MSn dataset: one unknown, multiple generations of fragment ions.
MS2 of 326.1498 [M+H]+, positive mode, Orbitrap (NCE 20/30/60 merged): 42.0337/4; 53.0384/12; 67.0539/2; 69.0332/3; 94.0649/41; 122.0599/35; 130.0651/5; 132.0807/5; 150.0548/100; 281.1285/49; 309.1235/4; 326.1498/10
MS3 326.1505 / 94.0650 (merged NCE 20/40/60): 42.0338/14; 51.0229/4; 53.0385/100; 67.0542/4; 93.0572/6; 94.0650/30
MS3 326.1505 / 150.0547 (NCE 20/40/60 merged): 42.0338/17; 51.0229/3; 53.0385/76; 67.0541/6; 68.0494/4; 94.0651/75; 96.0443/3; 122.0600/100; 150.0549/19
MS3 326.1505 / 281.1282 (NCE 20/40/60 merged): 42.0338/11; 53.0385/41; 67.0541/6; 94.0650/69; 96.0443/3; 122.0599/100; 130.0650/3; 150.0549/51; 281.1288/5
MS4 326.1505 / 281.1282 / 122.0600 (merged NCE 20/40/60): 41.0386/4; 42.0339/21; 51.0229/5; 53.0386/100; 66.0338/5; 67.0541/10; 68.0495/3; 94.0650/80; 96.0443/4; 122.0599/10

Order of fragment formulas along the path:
C18H20N3O3+, minus C12H12N2O3 gives C6H8N+
C18H20N3O3+, minus C10H12N2O gives C8H8NO2+
C18H20N3O3+, minus CH3NO gives C17H17N2O2+, minus C10H9NO gives C7H8NO+
Formula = C18H19N3O3
Smiles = Cc1nc(C2CC2)oc1C(=O)N1Cc2ccccc2CC1C(N)=O
